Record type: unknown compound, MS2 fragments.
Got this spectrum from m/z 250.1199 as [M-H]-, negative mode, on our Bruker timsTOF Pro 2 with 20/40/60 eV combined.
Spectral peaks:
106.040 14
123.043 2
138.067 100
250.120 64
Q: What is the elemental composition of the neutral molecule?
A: C12H17N3O3
Q: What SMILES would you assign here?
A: COc1cc(C)nc(NC2CCCC2C(=O)O)n1
